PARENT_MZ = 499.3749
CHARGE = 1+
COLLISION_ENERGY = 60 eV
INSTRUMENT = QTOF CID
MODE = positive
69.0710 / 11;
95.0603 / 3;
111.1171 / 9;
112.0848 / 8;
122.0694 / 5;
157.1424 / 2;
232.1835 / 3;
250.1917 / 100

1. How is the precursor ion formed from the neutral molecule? [2M+H]+
2. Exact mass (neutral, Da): 249.1841
3. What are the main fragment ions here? 250.1917 C14H24N3O+, 122.0694 C6H8N3+, 111.1171 C8H15+, 95.0603 C5H7N2+, 69.0710 C5H9+
4. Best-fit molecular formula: C14H23N3O
5. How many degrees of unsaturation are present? 5
6. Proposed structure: Cc1n[nH]c(C)c1NC(=O)C1CC(C)CC(C)C1
